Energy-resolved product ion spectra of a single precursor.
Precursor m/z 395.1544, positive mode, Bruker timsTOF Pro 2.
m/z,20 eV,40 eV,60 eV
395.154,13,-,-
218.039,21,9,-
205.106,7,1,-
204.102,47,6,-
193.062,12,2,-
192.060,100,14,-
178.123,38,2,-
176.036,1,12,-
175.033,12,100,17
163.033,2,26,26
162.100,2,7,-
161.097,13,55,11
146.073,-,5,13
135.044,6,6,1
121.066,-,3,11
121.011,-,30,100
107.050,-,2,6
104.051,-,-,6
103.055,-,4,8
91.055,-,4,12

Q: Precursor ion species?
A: [M+H]+
Q: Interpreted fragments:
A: 218.039 C10H8N3OS+; 204.102 C12H14NO2+; 192.060 C9H10N3S+; 178.123 C11H16NO+; 175.033 C9H7N2S+; 163.033 C8H7N2S+; 161.097 C11H13O+; 121.066 C8H9O+
Q: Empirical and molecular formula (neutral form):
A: C21H22N4O2S
Q: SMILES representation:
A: COc1ccc(C2CCCN2C(=O)NCc2nnc(-c3ccccc3)s2)cc1
Q: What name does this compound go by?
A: 2-(4-methoxyphenyl)-N-[(5-phenyl-1,3,4-thiadiazol-2-yl)methyl]pyrrolidine-1-carboxamide
